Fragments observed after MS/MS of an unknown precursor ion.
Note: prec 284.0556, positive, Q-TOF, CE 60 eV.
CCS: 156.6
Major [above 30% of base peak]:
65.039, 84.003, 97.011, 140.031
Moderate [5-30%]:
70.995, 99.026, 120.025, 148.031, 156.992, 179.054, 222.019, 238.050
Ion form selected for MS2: [M+H]+. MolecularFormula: C13H11F2NO2S. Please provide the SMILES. CC(C)(C(=O)O)c1csc(-c2cc(F)ccc2F)n1.
